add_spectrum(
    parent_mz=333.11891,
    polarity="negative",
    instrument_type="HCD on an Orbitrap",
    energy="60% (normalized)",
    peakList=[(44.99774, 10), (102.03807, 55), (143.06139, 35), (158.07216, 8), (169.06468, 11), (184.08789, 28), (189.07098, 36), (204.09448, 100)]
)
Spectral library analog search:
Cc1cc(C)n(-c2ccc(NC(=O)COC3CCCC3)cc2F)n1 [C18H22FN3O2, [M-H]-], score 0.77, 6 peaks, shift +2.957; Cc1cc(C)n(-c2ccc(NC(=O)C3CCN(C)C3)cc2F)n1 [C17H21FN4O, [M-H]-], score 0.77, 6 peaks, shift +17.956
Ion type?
[M-H]-
Exact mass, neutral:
334.1264
Which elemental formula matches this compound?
C16H19FN4OS
Report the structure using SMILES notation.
Cc1cc(C)n(-c2ccc(NC(=O)N3CCSCC3)cc2F)n1
